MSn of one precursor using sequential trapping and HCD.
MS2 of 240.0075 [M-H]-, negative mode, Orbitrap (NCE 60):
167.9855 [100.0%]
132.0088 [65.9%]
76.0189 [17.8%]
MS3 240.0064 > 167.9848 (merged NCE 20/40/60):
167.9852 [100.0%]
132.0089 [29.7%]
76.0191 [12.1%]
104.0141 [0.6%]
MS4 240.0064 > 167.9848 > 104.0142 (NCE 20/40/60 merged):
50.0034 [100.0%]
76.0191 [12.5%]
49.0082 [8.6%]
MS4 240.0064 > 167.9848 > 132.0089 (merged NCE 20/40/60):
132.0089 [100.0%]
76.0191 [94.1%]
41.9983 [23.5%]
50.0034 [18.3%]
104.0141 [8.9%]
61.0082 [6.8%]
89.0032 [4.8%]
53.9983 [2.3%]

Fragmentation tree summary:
C10H7ClNO4- -(C3H4O2)-> C7H3ClNO2- -(CHClO)-> C6H2NO-
C10H7ClNO4- -(C3H4O2)-> C7H3ClNO2- -(ClH)-> C7H2NO2-
1. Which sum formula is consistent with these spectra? C10H8ClNO4
2. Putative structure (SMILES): O=C(O)CCn1c(=O)oc2cc(Cl)ccc21
